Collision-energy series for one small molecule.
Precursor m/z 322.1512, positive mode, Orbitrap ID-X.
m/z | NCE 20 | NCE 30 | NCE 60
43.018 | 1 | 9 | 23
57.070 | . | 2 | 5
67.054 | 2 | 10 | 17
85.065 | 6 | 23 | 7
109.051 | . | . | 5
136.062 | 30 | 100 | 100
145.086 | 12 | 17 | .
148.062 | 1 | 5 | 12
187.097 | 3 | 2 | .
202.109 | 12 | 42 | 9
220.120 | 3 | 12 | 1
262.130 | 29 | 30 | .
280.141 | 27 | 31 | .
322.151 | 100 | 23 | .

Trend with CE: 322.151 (C14H20N5O4+) dominant early, 136.062 (C5H6N5+) dominant late.
adduct: [M+H]+
formula: C14H19N5O4
smiles: CC(=O)OCC(CCn1cnc2cnc(N)nc21)COC(C)=O
name: famciclovir
